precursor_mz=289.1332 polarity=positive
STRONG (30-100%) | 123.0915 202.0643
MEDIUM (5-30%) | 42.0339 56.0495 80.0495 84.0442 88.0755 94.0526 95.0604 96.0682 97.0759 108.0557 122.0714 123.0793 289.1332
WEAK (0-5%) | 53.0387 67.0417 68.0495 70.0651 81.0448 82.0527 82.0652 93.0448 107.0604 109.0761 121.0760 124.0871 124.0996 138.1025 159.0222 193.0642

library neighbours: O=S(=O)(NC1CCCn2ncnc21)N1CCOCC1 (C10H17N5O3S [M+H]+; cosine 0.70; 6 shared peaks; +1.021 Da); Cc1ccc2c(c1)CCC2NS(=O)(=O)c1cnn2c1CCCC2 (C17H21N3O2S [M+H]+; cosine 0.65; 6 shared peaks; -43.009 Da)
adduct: [M+H]+
neutral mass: 288.1256
candidate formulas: C11H20N4O3S (+1.1 ppm), C9H22F2N4S2 (+1.8 ppm), C11H18ClFN6 (-2.2 ppm), C13H21ClF4 (-3.0 ppm); 13 CHNOPSFCl formulas within 5 ppm
formula: C11H20N4O3S
precursor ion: C11H21N4O3S+
smiles: Cc1nn(C)cc1C(C)NS(=O)(=O)N1CCOCC1
instrument: Orbitrap ID-X
collision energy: NCE 20/30/60 merged
